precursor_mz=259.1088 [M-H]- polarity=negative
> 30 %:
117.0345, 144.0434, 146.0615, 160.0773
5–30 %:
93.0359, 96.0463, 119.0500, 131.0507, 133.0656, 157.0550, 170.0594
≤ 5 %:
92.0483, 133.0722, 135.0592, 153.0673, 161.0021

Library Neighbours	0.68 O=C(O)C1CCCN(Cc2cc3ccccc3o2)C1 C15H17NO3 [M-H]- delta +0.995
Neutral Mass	260.1161
Candidate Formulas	C14H16N2O3 (-0.1 ppm), C12H18F2N2S (+0.8 ppm), C12H21O4P (-6.4 ppm); 18 CHNOPSFCl formulas within 10 ppm
Formula	C14H16N2O3
Precursor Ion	C14H15N2O3-
Fragments	160.0773 C10H10NO-; 146.0615 C9H8NO-; 117.0345 C8H5O-
Rdbe	8
Smiles	O=C(NCc1cc2ccccc2o1)C1CC(O)CN1
Instrument	Bruker timsTOF Pro 2
Collision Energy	40 eV
Ccs	164.4
